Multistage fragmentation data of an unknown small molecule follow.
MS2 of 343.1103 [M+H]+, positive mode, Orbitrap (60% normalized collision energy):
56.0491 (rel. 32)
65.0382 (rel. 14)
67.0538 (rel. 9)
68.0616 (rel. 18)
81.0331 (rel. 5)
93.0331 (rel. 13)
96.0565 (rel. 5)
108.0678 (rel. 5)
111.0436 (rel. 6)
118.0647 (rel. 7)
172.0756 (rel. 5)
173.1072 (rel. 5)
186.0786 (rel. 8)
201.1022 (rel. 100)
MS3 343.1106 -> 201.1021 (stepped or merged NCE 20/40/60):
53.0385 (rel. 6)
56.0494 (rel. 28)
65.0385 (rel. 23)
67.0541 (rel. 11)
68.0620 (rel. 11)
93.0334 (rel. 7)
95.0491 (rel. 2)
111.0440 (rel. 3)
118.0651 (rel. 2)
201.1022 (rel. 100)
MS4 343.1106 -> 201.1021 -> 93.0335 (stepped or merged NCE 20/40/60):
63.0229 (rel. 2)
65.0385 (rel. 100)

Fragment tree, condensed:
C18H19N2O3S+ -(C6H6O2S)-> C12H13N2O+
Q: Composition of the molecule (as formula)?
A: C18H18N2O3S
Q: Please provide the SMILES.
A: Cc1c(CS(=O)(=O)c2ccccc2)c(=O)n(-c2ccccc2)n1C
